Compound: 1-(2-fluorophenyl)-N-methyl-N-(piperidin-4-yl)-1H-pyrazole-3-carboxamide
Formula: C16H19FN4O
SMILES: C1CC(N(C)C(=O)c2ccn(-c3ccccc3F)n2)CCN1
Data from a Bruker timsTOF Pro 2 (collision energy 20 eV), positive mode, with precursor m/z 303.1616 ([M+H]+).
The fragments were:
84.0813|0.29 C5H10N+ / 189.0464|0.19 C10H6FN2O+ / 218.0728|0.03 C11H9FN3O+ / 220.0885|1.00 C11H11FN3O+ / 272.1199|0.10 C15H15FN3O+ / 303.1620|0.54 C16H20FN4O+
